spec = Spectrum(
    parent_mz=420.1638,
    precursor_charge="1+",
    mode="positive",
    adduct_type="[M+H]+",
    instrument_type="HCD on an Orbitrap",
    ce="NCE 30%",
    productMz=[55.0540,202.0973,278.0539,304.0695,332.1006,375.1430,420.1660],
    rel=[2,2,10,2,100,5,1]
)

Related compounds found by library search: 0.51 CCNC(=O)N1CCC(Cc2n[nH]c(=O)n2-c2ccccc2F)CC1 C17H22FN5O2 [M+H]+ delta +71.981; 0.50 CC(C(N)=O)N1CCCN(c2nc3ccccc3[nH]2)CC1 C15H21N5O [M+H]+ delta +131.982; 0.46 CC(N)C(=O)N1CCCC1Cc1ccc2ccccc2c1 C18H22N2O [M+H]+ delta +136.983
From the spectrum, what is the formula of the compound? C20H20F3N5O2
Which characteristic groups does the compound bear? amide; secondary amine; benzene ring; pyridine; imidazole; aryl fluoride
Please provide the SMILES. CC(NCc1nc2ccc(Oc3cc(F)c(F)c(F)c3)nc2n1C1CCC1)C(N)=O
